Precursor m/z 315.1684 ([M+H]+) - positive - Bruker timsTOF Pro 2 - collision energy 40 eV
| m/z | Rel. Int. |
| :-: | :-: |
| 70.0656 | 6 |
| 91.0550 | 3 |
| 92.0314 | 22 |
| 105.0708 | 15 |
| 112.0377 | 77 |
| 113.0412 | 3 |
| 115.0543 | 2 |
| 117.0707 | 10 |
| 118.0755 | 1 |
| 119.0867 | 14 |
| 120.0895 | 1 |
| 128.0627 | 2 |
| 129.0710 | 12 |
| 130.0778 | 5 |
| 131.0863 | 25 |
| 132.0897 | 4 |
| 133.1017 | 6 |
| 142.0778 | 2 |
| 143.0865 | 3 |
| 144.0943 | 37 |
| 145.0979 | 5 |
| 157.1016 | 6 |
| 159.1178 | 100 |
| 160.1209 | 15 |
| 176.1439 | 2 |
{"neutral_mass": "314.1606", "candidate_formulas": "C18H25ClF2 (-0.5 ppm), C16H21F3N2O (+1.7 ppm), C10H23FN4O6 (+3.1 ppm), C12H28FN2O2PS (+5.8 ppm); 33 CHNOPSFCl formulas within 10 ppm", "formula": "C16H21F3N2O", "fragments": "157.1016 C12H13+, 112.0377 C3H5F3N+, 92.0314 C3H4F2N+", "diagnostic_ions": "70.0656 = pyrrolinium (proline/pyrrolidine immonium)", "groups": "amide, secondary amine, benzene ring, pyrrolidine, trifluoromethyl", "smiles": "Cc1ccc(C)c(C2CCCN2C(=O)CNCC(F)(F)F)c1"}
